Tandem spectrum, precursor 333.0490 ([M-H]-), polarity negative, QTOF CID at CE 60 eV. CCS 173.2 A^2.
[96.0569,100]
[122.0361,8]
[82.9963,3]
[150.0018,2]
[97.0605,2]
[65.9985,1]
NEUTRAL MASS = 334.0558
FORMULA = C14H14N4O2S2
SMILES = c1ccsc1-c1cc(CSCC(=O)Nc2cc(C)n[nH]2)no1
